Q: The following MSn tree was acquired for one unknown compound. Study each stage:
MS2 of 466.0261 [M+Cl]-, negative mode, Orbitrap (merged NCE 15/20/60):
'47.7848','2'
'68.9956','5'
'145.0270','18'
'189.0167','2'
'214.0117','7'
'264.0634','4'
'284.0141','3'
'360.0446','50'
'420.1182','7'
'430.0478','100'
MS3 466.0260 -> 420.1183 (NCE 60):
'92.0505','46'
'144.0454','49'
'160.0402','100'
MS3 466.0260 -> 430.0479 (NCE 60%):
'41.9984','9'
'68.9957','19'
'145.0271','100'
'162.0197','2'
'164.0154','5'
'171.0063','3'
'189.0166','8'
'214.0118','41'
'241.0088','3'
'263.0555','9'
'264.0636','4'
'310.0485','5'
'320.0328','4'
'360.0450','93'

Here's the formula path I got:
C17H10ClF9NO2- -(ClH)-> C17H9F9NO2-
FORMULA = C17H10F9NO2
SMILES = O=C(Nc1ccc(C(O)(C(F)(F)F)C(F)(F)F)cc1)c1ccc(C(F)(F)F)cc1
